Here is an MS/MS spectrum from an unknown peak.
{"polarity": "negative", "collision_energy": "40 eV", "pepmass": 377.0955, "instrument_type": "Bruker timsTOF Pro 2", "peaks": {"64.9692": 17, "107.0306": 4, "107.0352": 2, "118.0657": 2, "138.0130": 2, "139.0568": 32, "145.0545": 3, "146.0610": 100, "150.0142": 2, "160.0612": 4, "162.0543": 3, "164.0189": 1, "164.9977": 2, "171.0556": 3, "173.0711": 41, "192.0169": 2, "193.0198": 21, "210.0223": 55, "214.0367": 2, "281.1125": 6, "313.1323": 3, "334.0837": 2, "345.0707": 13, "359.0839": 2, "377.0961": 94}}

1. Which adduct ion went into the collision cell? [M-H]-
2. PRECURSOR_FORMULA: C18H18FN2O4S-
3. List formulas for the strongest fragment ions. 345.0707 C17H14FN2O3S-, 210.0223 C9H8NO3S-, 146.0610 C9H8NO-, 139.0568 C8H8FO-, 64.9692 HO2S-
4. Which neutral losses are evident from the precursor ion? CH4O (methanol) to 345.0707
5. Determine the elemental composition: C18H19FN2O4S
6. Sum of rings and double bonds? 10
7. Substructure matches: lactam, methoxy, sulfonamide, benzene ring, aryl fluoride
8. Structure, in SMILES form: COCc1cc(CNS(=O)(=O)c2ccc3c(c2)C(=O)NCC3)ccc1F
9. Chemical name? N-{[4-fluoro-3-(methoxymethyl)phenyl]methyl}-1-oxo-1,2,3,4-tetrahydroisoquinoline-7-sulfonamide
